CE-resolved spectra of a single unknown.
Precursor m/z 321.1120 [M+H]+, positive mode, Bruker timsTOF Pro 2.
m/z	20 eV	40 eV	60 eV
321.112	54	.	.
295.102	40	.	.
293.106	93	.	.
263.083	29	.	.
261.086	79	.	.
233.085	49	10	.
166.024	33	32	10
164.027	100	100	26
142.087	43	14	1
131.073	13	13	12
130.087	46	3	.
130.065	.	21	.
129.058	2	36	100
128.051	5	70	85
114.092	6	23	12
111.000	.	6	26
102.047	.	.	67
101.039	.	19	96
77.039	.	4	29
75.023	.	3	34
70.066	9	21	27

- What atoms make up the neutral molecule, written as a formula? C15H17ClN4O2
- Give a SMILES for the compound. COC(=O)C1CCCN1Cc1cn(-c2ccc(Cl)cc2)nn1
